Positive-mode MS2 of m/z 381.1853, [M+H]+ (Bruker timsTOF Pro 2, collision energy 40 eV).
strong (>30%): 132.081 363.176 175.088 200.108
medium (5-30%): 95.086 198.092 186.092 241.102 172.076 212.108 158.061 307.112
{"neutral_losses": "H2O (water) to 363.176", "formula": "C19H28N2O4S", "smiles": "CC(C)C1OCCC1C(=O)N1CCCc2ccc(S(=O)(=O)N(C)C)cc21"}
